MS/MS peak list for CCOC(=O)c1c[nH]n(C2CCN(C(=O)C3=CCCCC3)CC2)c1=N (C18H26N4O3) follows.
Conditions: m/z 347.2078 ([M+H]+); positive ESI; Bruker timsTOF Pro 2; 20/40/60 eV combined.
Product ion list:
{"mz_values": [79.055,81.070,109.065,192.139,239.151,264.136,301.167,347.208], "intensity_values": [20.9,50.5,88.4,17.8,10.8,7.6,22.7,100.0]}
CCS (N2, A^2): 186.7
